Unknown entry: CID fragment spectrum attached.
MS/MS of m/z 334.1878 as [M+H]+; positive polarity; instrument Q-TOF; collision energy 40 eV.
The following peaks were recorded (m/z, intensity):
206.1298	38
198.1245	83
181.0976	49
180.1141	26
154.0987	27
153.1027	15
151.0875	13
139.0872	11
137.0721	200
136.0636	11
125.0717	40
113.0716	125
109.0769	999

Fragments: 137.0721 C7H9N2O+; 113.0716 C5H9N2O+; 109.0769 C6H9N2+
Formula: C16H23N5O3
Groups: amide, pyrazole
Smiles: CCn1cc(OC2COCC2NC(=O)Cc2c(C)n[nH]c2C)cn1
